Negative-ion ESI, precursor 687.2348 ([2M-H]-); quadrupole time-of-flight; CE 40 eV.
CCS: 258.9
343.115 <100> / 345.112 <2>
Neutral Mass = 344.1206
Formula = C15H21FN2O4S
